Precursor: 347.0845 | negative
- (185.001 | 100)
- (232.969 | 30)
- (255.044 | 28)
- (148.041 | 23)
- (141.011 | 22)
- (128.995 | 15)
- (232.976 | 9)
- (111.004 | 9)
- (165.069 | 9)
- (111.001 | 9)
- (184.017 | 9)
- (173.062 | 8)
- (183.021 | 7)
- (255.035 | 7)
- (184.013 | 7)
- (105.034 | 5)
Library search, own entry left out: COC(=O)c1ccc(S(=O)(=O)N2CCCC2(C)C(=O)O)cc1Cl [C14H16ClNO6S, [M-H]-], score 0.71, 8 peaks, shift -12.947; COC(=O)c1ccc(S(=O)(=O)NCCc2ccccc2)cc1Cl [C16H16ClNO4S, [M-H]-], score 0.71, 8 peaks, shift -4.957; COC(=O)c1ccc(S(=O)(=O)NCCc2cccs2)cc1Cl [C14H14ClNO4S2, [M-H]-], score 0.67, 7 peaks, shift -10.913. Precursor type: [M-H]-. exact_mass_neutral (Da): 348.0911. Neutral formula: C14H21ClN2O4S. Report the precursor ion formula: C14H20ClN2O4S-. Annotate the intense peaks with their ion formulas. 232.969 C8H6ClO4S-; 141.011 C7H6ClO-; 111.001 C6H4Cl-. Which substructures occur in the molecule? ester, methoxy, primary amine, sulfonamide, benzene ring, aryl chloride. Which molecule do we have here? methyl 4-{[3-(aminomethyl)pentan-3-yl]sulfamoyl}-2-chlorobenzoate. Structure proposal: C(CC)(CC)(CN)NS(=O)(=O)c1ccc(C(=O)OC)c(Cl)c1. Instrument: Bruker timsTOF Pro 2. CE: 40 eV. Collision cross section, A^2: 190.0.
